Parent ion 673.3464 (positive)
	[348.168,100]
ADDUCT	[2M+Na]+
FORMULA	C19H23N3O2
RDBE	10
INSTRUMENT	Bruker timsTOF Pro 2
COLLISION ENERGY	20/40/60 eV combined
CCS	262.8
